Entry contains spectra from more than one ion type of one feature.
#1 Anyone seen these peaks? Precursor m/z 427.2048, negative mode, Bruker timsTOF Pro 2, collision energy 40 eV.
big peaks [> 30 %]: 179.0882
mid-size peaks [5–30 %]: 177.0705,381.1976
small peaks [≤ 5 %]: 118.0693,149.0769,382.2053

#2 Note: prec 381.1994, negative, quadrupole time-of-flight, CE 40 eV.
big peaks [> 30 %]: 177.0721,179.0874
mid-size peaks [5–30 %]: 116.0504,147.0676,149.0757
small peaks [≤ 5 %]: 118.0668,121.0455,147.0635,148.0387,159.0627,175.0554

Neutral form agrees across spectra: 382.2066 from 427.2048 as [M+HCOO]-; 382.2067 from 381.1994 as [M-H]-.
FORMULA: C23H27FN2O2
FRAGMENTS: from the [M+HCOO]- precursor, 381.1976 C23H26FN2O2-, 179.0882 C11H12FO-
SMILES: CC(CNC(=O)C1(c2ccc(F)cc2)CCOCC1)N1CCc2ccccc21
